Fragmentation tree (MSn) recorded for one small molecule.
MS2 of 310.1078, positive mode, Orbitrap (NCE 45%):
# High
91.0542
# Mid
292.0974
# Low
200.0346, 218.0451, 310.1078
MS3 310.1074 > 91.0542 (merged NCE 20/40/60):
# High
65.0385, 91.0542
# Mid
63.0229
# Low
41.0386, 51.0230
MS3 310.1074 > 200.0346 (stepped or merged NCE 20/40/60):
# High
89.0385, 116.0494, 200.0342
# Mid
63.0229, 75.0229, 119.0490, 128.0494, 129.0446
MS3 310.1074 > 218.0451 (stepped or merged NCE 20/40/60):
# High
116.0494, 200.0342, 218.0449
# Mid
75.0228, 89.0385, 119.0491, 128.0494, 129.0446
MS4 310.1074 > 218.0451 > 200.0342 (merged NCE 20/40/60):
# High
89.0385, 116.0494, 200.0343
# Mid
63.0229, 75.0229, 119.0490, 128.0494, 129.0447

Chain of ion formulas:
C18H16NO4+ -(C11H9NO4)-> C7H7+
C18H16NO4+ -(C7H10O)-> C11H6NO3+
C18H16NO4+ -(C7H8)-> C11H8NO4+ -(H2O)-> C11H6NO3+
Fragmented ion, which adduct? [M+H]+
Identify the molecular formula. C18H15NO4
Class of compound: Coumarins and derivatives
Common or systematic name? 7ACC2
Candidate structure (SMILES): C(=O)(O)c1cc2ccc(N(C)Cc3ccccc3)cc2oc1=O
